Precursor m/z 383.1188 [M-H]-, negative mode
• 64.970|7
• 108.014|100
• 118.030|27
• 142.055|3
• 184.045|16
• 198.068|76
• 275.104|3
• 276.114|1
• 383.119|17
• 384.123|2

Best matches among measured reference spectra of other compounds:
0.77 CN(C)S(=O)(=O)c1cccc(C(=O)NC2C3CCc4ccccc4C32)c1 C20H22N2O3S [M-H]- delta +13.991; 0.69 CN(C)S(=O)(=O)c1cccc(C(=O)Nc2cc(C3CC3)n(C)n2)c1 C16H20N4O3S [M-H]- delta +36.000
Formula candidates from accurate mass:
C15H23ClF2N2O5 (-0.7 ppm), C19H20N4O3S (+1.2 ppm), C18H24O7S (+4.7 ppm), C22H22FO3P (-7.8 ppm), C15H21F4N2O3P (+9.1 ppm); 133 CHNOPSFCl formulas within 10 ppm
Suggest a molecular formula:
C19H20N4O3S
What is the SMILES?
CCNS(=O)(=O)c1cccc(C(=O)Nc2cccc(Cn3ccnc3)c2)c1
Instrument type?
Bruker timsTOF Pro 2
Collision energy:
40 eV
CCS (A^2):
200.2
